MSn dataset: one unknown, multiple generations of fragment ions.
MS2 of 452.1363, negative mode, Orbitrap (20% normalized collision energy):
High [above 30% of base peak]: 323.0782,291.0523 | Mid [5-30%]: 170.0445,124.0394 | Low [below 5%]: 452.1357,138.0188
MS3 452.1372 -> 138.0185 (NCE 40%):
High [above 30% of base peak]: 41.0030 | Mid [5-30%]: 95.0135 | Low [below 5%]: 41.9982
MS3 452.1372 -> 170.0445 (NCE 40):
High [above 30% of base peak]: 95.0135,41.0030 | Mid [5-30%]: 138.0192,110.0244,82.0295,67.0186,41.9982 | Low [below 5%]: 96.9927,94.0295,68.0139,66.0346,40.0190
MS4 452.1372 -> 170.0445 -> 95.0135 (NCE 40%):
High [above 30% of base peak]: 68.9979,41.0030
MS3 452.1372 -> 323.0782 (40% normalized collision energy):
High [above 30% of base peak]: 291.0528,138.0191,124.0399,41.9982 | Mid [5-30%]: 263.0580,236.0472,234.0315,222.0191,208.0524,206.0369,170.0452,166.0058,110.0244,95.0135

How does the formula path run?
C24H23ClN3O4- -(C17H15ClN2)-> C7H8NO4- -(C2H5NO2)-> C5H3O2-
C24H23ClN3O4- -(C9H7N)-> C15H16ClN2O4-
{"adduct": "[M-H]-", "formula": "C24H24ClN3O4", "class": "Organic acids and derivatives > Peptidomimetics > Hybrid peptides", "smiles": "COC(=O)C(Cc1c[nH]c2ccccc12)NC(=O)C1CC(=O)N(Cc2ccc(Cl)cc2)C1"}
